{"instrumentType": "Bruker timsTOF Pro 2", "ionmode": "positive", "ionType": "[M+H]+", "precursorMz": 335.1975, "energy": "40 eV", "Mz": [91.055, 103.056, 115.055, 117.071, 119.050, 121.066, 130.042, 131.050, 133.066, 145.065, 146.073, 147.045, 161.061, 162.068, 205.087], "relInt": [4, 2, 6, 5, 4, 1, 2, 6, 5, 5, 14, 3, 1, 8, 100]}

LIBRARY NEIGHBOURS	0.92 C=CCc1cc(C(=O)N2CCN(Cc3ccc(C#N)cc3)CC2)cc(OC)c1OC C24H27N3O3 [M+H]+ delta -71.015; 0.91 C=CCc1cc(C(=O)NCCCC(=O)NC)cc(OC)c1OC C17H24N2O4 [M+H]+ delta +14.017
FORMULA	C18H26N2O4
DIAGNOSTIC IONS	91.055 = benzyl/tropylium
RDBE	7
SMILES	C=CCc1cc(C(=O)N2CCN(CCO)CC2)cc(OC)c1OC
NAME	2-{4-[3,4-dimethoxy-5-(prop-2-en-1-yl)benzoyl]piperazin-1-yl}ethan-1-ol
